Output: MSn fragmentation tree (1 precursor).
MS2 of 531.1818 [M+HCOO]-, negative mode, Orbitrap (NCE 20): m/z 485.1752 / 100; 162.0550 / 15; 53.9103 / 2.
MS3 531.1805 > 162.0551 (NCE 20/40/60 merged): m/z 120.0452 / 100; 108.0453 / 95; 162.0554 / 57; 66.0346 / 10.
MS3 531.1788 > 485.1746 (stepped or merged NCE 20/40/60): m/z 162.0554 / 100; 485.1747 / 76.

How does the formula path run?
C27H27N6O4S- -(C18H19N5O2S)-> C9H8NO2-
C27H27N6O4S- -(CH2O2)-> C26H25N6O2S-
{"formula": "C26H26N6O2S", "smiles": "C=CC(=O)Nc1cccc(Oc2nc(Nc3ccc(N4CCN(C)CC4)cc3)nc3ccsc23)c1", "name": "Olmutinib"}
